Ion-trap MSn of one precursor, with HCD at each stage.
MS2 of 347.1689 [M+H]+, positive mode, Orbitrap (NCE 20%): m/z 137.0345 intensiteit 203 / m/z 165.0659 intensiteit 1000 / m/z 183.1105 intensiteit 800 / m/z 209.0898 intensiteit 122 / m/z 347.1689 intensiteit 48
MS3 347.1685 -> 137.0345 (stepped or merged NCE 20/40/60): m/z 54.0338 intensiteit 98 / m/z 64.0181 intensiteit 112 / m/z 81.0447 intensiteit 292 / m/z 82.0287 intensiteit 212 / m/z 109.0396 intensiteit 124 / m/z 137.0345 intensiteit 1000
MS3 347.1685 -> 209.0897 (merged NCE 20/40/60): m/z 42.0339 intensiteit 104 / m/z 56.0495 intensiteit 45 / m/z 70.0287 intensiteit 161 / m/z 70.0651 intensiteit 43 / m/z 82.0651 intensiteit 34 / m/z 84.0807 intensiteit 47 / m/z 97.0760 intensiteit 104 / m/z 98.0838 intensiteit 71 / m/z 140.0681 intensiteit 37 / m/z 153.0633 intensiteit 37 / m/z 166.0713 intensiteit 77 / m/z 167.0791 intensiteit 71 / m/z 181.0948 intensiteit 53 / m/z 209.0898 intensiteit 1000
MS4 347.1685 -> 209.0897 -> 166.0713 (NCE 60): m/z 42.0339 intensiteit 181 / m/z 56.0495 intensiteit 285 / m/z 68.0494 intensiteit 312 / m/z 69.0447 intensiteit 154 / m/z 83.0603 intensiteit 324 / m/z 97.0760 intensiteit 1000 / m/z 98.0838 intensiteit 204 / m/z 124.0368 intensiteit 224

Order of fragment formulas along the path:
C15H22F3N4O2+ -(C9H17F3N2)-> C6H5N2O2+
C15H22F3N4O2+ -(C7H10N2O)-> C8H12F3N2O+ -(C2H3O)-> C6H9F3N2+
Q: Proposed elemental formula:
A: C15H21F3N4O2
Q: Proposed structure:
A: CCOc1ncccc1NC(=O)N1CCN(CC(F)(F)F)C(C)C1
